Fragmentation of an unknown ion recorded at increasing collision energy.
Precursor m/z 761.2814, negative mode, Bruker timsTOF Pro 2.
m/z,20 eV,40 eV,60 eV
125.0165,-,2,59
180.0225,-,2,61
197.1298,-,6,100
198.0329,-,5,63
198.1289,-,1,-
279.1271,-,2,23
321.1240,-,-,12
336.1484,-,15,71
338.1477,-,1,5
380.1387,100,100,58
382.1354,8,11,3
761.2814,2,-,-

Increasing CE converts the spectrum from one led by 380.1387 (C18H23ClN3O4-) to one led by 197.1298 (C10H17N2O2-).
{"adduct": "[2M-H]-", "fragments": "380.1387 C18H23ClN3O4-; 336.1484 C17H23ClN3O2-; 279.1271 C15H20ClN2O-; 198.0329 C9H9ClNO2-; 197.1298 C10H17N2O2-; 180.0225 C9H7ClNO-; 125.0165 C7H6Cl-", "formula": "C18H24ClN3O4", "smiles": "CN(C)C(=O)N1CCC(C(=O)N(CC(=O)O)Cc2ccc(Cl)cc2)CC1"}
